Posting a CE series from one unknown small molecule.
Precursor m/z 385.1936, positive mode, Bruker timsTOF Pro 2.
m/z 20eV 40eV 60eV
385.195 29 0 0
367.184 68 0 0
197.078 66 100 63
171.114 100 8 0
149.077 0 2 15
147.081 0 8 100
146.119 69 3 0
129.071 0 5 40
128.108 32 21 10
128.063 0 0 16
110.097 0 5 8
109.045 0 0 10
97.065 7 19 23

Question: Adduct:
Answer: [M+H]+
Question: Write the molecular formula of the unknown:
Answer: C19H26F2N2O4
Question: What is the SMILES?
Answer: C1(O)(CN(C)C(=O)NC2CCCc3cc(OC(F)F)ccc32)CCOCC1
Question: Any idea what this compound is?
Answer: 1-[6-(difluoromethoxy)-1,2,3,4-tetrahydronaphthalen-1-yl]-3-[(4-hydroxyoxan-4-yl)methyl]-3-methylurea
